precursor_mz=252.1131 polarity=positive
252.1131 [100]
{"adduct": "[M+H]+", "neutral_mass": "251.1059", "formula": "C15H13N3O", "instrument": "Orbitrap ID-X", "collision_energy": "NCE 20"}
